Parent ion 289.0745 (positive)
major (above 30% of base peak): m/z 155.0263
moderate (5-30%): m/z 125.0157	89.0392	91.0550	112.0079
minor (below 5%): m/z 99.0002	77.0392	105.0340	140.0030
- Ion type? [M+H]+
- Exact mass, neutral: 288.0666
- Formula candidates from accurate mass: C15H13ClN2O2 (+2.3 ppm), C10H18F2O3S2 (+2.4 ppm), C13H18ClO3P (-3.4 ppm); 49 CHNOPSFCl formulas within 10 ppm
- Best-fit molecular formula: C15H13ClN2O2
- Fragment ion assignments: 155.0263 C8H8ClO+, 125.0157 C7H6Cl+, 89.0392 C7H5+
- Diagnostic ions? 125.0157 = chlorobenzyl, 91.0550 = benzyl/tropylium, 77.0392 = phenyl
- Give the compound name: 1-[(2-chloro-5-methoxyphenyl)methyl]-4-methyl-2-oxo-1,2-dihydropyridine-3-carbonitrile
- Structure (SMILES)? COc1ccc(Cl)c(Cn2ccc(C)c(C#N)c2=O)c1
- Instrument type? Bruker timsTOF Pro 2
- Which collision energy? 20/40/60 eV combined
- CCS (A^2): 165.3
